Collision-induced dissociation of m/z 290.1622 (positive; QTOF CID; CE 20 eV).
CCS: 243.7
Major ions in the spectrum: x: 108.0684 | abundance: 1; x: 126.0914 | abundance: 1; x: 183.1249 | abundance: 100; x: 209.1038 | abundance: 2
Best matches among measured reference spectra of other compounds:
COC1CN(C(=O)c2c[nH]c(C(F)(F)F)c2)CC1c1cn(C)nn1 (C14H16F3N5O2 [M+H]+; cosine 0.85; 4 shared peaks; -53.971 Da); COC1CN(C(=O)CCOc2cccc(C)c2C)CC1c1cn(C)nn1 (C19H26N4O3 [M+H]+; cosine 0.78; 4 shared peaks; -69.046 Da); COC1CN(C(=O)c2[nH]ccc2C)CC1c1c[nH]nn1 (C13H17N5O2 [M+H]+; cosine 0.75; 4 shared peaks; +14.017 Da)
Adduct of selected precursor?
[M+H]+
Formulas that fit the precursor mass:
C14H19N5O2 (+3.6 ppm), C8H21F2N5O4 (-4.3 ppm), C11H23ClF3N3 (+5.8 ppm), C9H19F4N5O (+8.1 ppm); 14 CHNOPSFCl formulas within 10 ppm
Based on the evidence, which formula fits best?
C14H19N5O2
Annotation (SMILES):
COC1CN(C(=O)c2[nH]ccc2C)CC1c1cn(C)nn1
Any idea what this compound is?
4-[(3S,4S)-4-methoxy-1-(3-methyl-1H-pyrrole-2-carbonyl)pyrrolidin-3-yl]-1-methyl-1H-1,2,3-triazole
